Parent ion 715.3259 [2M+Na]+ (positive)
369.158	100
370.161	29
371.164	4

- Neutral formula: C22H22N2O2
- Which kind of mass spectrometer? Bruker timsTOF Pro 2
- Which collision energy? 20/40/60 eV combined
- CCS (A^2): 270.1
